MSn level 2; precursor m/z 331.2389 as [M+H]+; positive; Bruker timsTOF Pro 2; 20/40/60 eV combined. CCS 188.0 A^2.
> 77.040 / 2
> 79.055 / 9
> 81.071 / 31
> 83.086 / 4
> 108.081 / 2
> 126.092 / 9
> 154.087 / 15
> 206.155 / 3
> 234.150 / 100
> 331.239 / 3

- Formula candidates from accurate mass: C20H30N2O2 (+2.7 ppm), C15H31ClN6 (+5.3 ppm), C15H30F4N2O (+6.7 ppm); 13 CHNOPSFCl formulas within 10 ppm
- So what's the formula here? C20H30N2O2
- 2D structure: O=C(NC1CC=CCC1)C1CCCCC1C(=O)NC1CC=CCC1
